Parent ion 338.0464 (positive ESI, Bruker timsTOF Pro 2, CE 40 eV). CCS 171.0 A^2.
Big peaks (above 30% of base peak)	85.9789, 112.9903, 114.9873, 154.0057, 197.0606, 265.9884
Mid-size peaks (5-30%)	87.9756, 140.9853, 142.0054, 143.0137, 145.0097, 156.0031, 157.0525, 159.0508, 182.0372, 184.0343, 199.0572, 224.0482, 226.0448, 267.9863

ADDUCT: [M+H]+
NEUTRAL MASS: 337.0385
PRECURSOR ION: C15H14Cl2N3O2+
FRAGMENTS: 265.9884 C11H6Cl2N3O+; 154.0057 C7H5ClNO+; 112.9903 C4H2ClN2+
FORMULA: C15H13Cl2N3O2
RDBE: 10
GROUPS: amide, benzene ring, pyrimidine, aryl chloride
NAME: 8-chloro-4-(5-chloropyrimidine-4-carbonyl)-2-ethyl-3,4-dihydro-2H-1,4-benzoxazine
SMILES: CCC1CN(C(=O)c2ncncc2Cl)c2cccc(Cl)c2O1
